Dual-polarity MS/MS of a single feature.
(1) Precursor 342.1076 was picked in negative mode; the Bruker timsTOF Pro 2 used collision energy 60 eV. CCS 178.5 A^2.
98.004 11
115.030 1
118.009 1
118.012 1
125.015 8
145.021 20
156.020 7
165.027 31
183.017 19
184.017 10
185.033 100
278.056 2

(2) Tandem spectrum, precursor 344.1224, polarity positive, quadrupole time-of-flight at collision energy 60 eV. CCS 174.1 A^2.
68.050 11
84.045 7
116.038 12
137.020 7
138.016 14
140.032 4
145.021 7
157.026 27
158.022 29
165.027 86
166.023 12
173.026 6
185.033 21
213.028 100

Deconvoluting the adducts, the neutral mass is 343.1149 from 342.1076 as [M-H]-; 343.1151 from 344.1224 as [M+H]+.
Give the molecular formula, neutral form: C15H16F3N3O3
Q: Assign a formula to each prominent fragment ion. from the [M+H]+ precursor, 213.028 C9H4F3N2O+, 185.033 C8H4F3N2+, 84.045 C4H6NO+, 68.050 C4H6N+
Structure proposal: COC1CN(C(=O)c2n[nH]c3ccc(C(F)(F)F)cc23)CC1OC
